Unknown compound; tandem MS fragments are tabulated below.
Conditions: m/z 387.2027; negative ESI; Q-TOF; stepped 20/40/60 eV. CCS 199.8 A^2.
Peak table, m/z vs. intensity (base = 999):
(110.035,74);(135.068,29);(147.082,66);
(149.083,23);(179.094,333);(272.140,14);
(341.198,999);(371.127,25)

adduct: [M+HCOO]-
fragments: 341.198 C19H25N4O2-, 179.094 C8H11N4O-, 147.082 C10H11O-
neutral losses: CH2O2 (formic acid from the adduct) to 341.198
formula: C19H26N4O2
smiles: CC(CO)(CNc1cc(N2CCOCC2)ncn1)Cc1ccccc1
